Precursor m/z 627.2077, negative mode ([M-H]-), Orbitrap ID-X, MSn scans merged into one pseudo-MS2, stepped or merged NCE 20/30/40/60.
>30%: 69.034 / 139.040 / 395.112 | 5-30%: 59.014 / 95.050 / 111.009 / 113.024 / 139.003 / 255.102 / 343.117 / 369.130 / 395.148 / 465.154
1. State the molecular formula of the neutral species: C32H36O13
2. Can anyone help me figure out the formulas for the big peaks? 395.112 C22H19O7-; 139.040 C7H7O3-; 139.003 C6H3O4-; 111.009 C5H3O3-; 69.034 C4H5O-
3. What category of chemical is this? Phenylpropanoids and polyketides / Macrolides and analogues
4. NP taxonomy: Terpenoids > Monoterpenoids
5. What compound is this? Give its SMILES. CC=C1C(OC2OC(CO)C(O)C(O)C2O)OC=C2C(=O)OCCc3ccc(O)c(c3)Oc3ccc(cc3)CCOC(=O)CC21
